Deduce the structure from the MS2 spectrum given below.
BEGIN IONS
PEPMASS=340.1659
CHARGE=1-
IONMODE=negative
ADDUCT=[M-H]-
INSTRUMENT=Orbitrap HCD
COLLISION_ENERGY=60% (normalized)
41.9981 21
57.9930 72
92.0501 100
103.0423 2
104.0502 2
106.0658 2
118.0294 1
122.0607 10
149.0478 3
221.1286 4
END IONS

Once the [M-H]- adduct is accounted for, M = 340.1659 + 1.0073 = 341.1732 Da.
Against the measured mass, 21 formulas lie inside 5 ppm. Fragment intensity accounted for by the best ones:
C13H24N7O2P +0.8 ppm, 100%
C9H21F2N9O3 -1.1 ppm, 99%
C19H23N3O3 -2.2 ppm, 100%
C12H20FN9O2 +2.3 ppm, 100%
C10H25FN7O3P -2.6 ppm, 99%
Equal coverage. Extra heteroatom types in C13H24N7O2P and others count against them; C19H23N3O3 stands (-2.2 ppm, RDBE 10).
Fragments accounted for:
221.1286 C12H17N2O2-, loss of C7H5NO
149.0478 C8H7NO2-, loss of C11H15N2O
122.0607 C7H8NO-, loss of C12H14N2O2
92.0501 C6H6N-, loss of C13H16N2O3
57.9930 CNO2-, loss of C18H22N2O
41.9981 CNO-, loss of C18H22N2O2; cyanate
The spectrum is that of Nexturastat A, C19H23N3O3, SMILES CCCCN(Cc1ccc(C(=O)NO)cc1)C(=O)Nc1ccccc1.
